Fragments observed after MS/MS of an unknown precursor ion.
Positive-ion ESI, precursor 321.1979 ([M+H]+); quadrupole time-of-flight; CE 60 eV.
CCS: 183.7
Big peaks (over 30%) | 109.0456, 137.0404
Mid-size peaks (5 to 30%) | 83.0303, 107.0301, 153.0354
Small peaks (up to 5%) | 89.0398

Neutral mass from [M+H]+: 321.1979 - 1.0073 = 320.1906 Da.
Mass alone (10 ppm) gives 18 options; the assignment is C18H25FN2O2, error +1.9 ppm, RDBE 7.
Fragment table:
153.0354 C8H6FO2+, loss of C10H20N2
137.0404 C8H6FO+, loss of C10H20N2O
109.0456 C7H6F+, loss of C11H20N2O2; fluorobenzyl
107.0301 C7H4F+, loss of C11H22N2O2
Answer: C18H25FN2O2, CNCC1CCN(C(=O)c2ccc(F)c(COCC3CC3)c2)C1
